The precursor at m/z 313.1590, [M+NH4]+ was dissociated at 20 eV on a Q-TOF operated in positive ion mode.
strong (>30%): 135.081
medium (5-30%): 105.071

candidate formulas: C15H21NO3S (+3.3 ppm), C14H24Cl2FN (-6.1 ppm), C9H22N5O2PS (+6.7 ppm); 21 CHNOPSFCl formulas within 10 ppm
formula: C15H21NO3S
precursor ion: C15H25N2O3S+
rdbe: 6
name: 4-[(2-methoxy-5-methylphenyl)methanesulfonyl]-2,2-dimethylbutanenitrile
smiles: c1(OC)ccc(C)cc1CS(=O)(=O)CCC(C)(C)C#N
